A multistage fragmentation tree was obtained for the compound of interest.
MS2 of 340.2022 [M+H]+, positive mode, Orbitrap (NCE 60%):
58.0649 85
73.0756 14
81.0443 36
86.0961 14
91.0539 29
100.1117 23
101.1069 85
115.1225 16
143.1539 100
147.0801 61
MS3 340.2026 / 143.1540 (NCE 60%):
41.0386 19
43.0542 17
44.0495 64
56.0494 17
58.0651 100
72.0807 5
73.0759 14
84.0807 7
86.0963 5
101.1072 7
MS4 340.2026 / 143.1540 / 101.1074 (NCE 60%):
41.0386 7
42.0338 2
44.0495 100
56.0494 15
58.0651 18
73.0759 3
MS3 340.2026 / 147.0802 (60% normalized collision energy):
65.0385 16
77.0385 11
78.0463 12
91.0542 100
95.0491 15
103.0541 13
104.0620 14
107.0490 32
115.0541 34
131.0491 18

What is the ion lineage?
C17H27FN3O3+, minus C9H8FNO3 gives C8H19N2+, minus C3H6 gives C5H13N2+
1. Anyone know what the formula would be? C17H26FN3O3
2. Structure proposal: COc1cc(F)c(NC(=O)N2CCCN(C(C)C)CC2)cc1OC
